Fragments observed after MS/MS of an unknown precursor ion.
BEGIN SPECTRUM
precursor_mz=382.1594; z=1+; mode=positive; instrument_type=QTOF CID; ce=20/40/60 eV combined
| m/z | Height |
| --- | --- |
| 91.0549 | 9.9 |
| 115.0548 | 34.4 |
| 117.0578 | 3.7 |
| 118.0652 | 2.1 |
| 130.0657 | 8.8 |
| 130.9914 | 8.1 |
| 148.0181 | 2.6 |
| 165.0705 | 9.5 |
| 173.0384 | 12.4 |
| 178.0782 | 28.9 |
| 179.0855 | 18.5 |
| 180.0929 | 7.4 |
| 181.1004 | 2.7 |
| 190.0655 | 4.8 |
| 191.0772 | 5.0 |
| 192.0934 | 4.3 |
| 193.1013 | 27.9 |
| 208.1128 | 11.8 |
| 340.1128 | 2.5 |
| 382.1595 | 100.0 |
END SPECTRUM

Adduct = [M+H]+
Formula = C21H23N3O2S
Smiles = CC(C)n1cnc(S(=O)(=O)N2Cc3ccccc3C(c3ccccc3)C2)c1
